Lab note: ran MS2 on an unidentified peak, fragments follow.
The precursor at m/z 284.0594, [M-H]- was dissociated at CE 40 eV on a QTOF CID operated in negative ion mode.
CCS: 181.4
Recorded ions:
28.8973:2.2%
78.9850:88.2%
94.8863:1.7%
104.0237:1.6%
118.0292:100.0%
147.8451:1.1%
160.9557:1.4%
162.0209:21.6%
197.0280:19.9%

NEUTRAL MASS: 285.0671
FORMULA: C12H15NO5S
SMILES: CC(C)(C(=O)Nc1cccc(C(=O)O)c1)S(C)(=O)=O
